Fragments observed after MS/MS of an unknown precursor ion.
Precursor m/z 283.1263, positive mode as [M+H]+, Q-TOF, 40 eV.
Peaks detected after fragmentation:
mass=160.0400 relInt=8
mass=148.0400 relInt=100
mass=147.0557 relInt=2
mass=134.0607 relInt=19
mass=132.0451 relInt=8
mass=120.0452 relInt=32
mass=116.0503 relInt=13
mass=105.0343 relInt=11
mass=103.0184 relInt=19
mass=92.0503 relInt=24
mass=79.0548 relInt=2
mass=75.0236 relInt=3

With [M+H]+ as the ion type, we get M = 283.1263 - 1.0073 = 282.1190.
Formula: C14H16F2N2O2, +3.7 ppm, RDBE 7 (one of 24 candidates at 10 ppm).
Fragment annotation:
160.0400 C9H6NO2+, loss of C5H11F2N
148.0400 C8H6NO2+, loss of C6H11F2N
103.0184 C7H3O+, loss of C7H14F2N2O
Fragment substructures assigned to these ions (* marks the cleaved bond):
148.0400 *C(=O)c1cccc(C(N)=O)c1
The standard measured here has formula C14H16F2N2O2 and structure CC1(CC(F)F)CN(C(=O)c2cccc(C(N)=O)c2)C1.
